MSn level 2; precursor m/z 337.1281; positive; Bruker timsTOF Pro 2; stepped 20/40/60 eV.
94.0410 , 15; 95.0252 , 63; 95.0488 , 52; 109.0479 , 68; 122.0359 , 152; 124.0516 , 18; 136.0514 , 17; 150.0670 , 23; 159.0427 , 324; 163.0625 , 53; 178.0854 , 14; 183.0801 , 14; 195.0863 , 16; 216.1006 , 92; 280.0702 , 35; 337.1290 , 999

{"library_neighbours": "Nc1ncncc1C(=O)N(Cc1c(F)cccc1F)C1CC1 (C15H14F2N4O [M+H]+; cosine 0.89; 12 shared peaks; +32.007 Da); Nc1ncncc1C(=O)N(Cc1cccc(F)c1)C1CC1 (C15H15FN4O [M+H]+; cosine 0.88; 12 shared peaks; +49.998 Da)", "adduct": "[M+H]+", "formula": "C16H15F3N4O", "fragments": "280.0702 C13H9F3N3O+; 216.1006 C11H13F3N+; 163.0625 C7H7N4O+; 159.0427 C8H6F3+; 122.0359 C5H4N3O+", "smiles": "Nc1ncncc1C(=O)N(Cc1ccc(C(F)(F)F)cc1)C1CC1"}
